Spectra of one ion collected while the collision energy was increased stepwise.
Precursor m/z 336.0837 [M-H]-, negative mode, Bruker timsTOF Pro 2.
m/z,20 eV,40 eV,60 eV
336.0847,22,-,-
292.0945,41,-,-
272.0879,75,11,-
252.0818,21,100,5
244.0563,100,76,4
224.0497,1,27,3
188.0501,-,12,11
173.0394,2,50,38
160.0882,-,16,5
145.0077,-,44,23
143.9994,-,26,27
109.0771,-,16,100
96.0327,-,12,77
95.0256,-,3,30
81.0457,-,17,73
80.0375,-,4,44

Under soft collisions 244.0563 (C9H11FN3O2S-) leads; under hard collisions 109.0771 (C6H9N2-) leads.
{"formula": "C12H17F2N3O4S", "smiles": "CCn1cc(S(=O)(=O)N2CCC(F)(F)C(C(=O)O)C2)nc1C"}
